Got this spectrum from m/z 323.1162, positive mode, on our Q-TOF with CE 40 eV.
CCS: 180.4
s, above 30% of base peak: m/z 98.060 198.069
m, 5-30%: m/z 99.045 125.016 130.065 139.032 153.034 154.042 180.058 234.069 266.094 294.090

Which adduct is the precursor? [M+H]+. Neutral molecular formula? C16H19ClN2O3. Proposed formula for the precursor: C16H20ClN2O3+. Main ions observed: 234.069 C13H13ClNO+, 198.069 C10H13ClNO+, 180.058 C10H11ClN+, 99.045 C5H7O2+, 98.060 C5H8NO+. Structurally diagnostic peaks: 125.016 = chlorobenzyl. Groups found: amide, lactam, benzene ring, morpholine, aryl chloride. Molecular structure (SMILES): O=C1CCC(C(=O)N2CCOC(c3ccc(Cl)cc3)C2)CN1.
